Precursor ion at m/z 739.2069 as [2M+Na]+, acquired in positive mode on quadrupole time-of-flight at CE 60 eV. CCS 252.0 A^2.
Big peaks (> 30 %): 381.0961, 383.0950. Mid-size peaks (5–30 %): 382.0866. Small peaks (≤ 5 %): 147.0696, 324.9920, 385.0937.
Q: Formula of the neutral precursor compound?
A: C19H19ClN2O3
Q: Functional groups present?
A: amide; methoxy; benzene ring; indole; aryl chloride
Q: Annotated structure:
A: COc1ccc(C(=O)NCCc2c[nH]c3c(Cl)cccc23)c(OC)c1
